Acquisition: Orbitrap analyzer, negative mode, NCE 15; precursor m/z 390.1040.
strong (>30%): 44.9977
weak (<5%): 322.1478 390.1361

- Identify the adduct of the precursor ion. [M+HCOO]-
- Determine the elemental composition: C16H16FN5OS
- Connectivity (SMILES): c1ccc(C(N)=O)cc1-c1nc(-c2cn(CCCCF)nn2)cs1
